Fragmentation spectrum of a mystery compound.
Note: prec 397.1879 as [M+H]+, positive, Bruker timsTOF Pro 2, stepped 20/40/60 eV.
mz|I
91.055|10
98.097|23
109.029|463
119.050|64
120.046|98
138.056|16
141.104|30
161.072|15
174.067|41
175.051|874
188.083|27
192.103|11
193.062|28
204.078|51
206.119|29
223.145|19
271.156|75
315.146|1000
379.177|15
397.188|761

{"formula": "C21H24N4O4", "rdbe": "12", "groups": "amide; pyrrolidine; furan; pyrazole", "smiles": "Cc1ccc(C(=O)N2CCC(C)(CNC(=O)c3cc(-c4ccc(C)o4)n[nH]3)C2)o1"}
